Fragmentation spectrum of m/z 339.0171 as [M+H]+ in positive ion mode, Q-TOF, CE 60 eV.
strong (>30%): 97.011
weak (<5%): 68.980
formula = C14H15BrN2OS
fragments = 97.011 C5H5S+
smiles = CN(Cc1ccsc1)C(C(N)=O)c1cccc(Br)c1
